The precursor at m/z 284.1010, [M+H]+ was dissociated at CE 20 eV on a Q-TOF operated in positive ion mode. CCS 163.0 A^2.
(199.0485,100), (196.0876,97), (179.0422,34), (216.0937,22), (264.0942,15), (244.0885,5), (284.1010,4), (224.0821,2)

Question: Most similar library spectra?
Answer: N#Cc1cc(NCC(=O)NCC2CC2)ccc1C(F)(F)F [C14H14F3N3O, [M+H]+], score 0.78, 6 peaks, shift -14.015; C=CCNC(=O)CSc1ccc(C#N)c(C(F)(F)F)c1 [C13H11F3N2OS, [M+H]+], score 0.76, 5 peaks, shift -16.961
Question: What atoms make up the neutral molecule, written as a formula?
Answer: C13H12F3N3O
Question: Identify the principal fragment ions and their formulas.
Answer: 264.0942 C13H12F2N3O+, 244.0885 C13H11FN3O+, 199.0485 C9H6F3N2+
Question: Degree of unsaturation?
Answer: 8
Question: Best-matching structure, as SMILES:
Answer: C=CCNC(=O)CNc1ccc(C(F)(F)F)c(C#N)c1
Question: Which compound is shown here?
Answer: 2-{[3-cyano-4-(trifluoromethyl)phenyl]amino}-N-(prop-2-en-1-yl)acetamide
